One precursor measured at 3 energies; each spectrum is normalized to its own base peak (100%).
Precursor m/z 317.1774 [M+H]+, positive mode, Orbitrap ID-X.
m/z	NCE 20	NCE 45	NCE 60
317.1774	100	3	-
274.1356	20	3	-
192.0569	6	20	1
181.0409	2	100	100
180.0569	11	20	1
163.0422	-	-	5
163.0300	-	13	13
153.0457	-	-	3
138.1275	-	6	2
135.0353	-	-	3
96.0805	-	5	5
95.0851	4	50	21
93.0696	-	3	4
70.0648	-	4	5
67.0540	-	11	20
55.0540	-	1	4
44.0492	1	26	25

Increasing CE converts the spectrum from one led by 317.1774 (C17H22FN4O+) to one led by 181.0409 (C11H5N2O+).
{"fragments": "274.1356 C15H17FN3O+, 181.0409 C11H5N2O+, 163.0300 C8H4FN2O+, 67.0540 C5H7+, 44.0492 C2H6N+", "formula": "C17H21FN4O", "smiles": "CN1CCC2(CCCN2C(=O)c2cc(F)cc3[nH]cnc23)CC1"}
